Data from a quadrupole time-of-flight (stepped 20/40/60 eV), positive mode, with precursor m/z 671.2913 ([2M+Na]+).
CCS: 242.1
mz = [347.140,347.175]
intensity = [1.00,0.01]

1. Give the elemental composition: C16H24N2O3S
